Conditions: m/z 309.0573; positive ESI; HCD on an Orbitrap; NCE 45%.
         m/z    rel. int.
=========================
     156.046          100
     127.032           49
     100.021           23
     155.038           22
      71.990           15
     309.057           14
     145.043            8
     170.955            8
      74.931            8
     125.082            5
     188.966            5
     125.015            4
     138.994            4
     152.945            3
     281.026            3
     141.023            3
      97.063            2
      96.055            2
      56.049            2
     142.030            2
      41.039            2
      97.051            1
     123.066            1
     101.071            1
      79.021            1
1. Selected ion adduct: [M+H]+
2. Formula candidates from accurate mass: C13H13ClN4OS (+0.5 ppm), C11H6F6N4 (+1.2 ppm), C12H15Cl2FN2O2 (+1.8 ppm); 41 CHNOPSFCl formulas within 5 ppm
3. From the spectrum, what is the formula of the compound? C13H13ClN4OS
4. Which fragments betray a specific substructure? 125.015 = chlorobenzyl
5. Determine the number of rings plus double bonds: 9
6. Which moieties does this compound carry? ketone; guanidine; thioether; benzene ring; aryl chloride
7. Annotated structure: O=C(CSC1=NNC2=NCCCN21)c1ccc(Cl)cc1
